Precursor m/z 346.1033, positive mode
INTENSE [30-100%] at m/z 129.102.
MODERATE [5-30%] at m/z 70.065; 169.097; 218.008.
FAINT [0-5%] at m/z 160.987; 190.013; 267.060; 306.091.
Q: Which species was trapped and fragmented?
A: [M+H]+
Q: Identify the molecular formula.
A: C14H17F2N3O3S
Q: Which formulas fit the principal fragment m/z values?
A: 306.091 C14H16N3O3S+; 218.008 C8H6F2NO2S+; 169.097 C8H13N2O2+; 129.102 C6H13N2O+; 70.065 C4H8N+
Q: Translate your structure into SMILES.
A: CNC(=O)C1CCCN1C(=O)CNC(=O)c1ccsc1C(F)F
Q: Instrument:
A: Orbitrap ID-X
Q: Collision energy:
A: NCE 20
